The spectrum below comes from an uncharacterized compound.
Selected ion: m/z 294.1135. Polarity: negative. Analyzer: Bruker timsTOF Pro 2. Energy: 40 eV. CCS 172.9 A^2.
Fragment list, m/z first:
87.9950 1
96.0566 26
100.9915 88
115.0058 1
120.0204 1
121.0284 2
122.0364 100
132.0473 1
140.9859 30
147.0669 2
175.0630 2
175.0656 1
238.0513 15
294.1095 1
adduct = [M-H]-
neutral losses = C4H8 (butene) to 238.0513
formula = C13H18ClN5O
smiles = Cc1cc(NC(=O)Cn2cc(Cl)cn2)n(C(C)(C)C)n1
